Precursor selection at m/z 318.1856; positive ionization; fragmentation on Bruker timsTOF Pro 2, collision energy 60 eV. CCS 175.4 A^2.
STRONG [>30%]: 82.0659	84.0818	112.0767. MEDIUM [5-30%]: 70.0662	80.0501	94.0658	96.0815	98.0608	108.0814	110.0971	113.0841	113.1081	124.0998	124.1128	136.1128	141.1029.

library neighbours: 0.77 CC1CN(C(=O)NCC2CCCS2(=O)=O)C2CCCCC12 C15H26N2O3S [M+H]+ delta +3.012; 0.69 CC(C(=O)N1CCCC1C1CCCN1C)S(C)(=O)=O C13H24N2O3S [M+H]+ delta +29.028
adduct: [M+H]+
formula: C14H27N3O3S
precursor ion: C14H28N3O3S+
groups: lactam, tertiary amine, sulfonamide, piperidine
smiles: CCS(=O)(=O)N(C)C1CCN(C2CCCN(C)C2=O)CC1
